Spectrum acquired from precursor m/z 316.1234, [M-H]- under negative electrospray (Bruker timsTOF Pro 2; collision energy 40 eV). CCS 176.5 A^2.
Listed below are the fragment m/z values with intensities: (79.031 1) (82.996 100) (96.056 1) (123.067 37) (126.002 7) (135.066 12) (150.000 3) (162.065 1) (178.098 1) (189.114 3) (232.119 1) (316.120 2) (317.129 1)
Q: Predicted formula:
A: C15H19N5OS
Q: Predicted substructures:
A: amide, aniline nitrogen, pyrrolidine, thiophene, pyrimidine
Q: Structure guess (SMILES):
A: CNc1cc(N2CCCC2CNC(=O)c2ccsc2)ncn1
